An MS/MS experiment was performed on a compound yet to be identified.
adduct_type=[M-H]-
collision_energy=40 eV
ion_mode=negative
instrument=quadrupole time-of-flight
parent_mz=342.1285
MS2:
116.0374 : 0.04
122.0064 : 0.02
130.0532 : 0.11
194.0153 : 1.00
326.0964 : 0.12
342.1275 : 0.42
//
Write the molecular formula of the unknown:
C18H21N3O2S
Top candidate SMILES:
CC(C)c1cccc(N(C)CC2=Nc3ccccc3S(=O)(=O)N2)c1
